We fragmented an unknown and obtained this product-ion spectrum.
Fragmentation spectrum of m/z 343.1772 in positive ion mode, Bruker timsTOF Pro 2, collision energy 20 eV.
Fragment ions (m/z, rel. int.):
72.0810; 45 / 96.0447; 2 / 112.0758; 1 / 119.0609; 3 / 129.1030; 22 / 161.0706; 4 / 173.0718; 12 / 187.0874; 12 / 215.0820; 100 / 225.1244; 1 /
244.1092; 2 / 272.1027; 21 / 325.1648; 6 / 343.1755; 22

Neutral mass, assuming [M+H]+: 343.1772 - 1.0073 = 342.1699 Da.
Filtering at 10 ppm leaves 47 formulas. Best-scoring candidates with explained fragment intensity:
C18H22N4O3 +2.1 ppm, 100%
C10H26N6O5S +4.0 ppm, 91%
C13H23ClN8O +4.6 ppm, 89%
C11H19FN10O2 +6.7 ppm, 100%
Equal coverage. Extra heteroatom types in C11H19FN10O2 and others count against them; C18H22N4O3 stands (+2.1 ppm, RDBE 10).
Peak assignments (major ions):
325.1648 C18H21N4O2+, loss of water (H2O)
272.1027 C14H14N3O3+, loss of pyrrolidine (C4H9N)
215.0820 C12H11N2O2+, loss of C6H12N2O
187.0874 C11H11N2O+, loss of C7H12N2O2
173.0718 C10H9N2O+, loss of C8H14N2O2
129.1030 C6H13N2O+, loss of C12H10N2O2
72.0810 C4H10N+, loss of C14H13N3O3
Q: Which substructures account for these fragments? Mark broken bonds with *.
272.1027 *C(=O)CNC(=O)CCCc1nc(-c2ccccc2)no1
215.0820 *C(=O)CCCc1nc(-c2ccccc2)no1
187.0874 *CCCc1nc(-c2ccccc2)no1
173.0718 *CCc1nc(-c2ccccc2)no1
Solution: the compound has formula C18H22N4O3 and SMILES O=C(CCCc1nc(-c2ccccc2)no1)NCC(=O)N1CCCC1.
